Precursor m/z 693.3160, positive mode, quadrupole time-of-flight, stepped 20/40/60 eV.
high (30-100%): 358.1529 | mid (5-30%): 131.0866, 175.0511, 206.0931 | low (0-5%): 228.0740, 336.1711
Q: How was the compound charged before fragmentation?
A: [2M+Na]+
Q: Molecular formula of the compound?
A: C20H21N3O2
Q: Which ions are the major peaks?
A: 358.1529 C20H21N3NaO2+, 206.0931 C10H12N3O2+, 131.0866 C10H11+
Q: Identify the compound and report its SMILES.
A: Cc1ccn(CC(=O)N(C)C2CCCc3ccccc32)c(=O)c1C#N
Q: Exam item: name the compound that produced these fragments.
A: 2-(3-cyano-4-methyl-2-oxo-1,2-dihydropyridin-1-yl)-N-methyl-N-(1,2,3,4-tetrahydronaphthalen-1-yl)acetamide
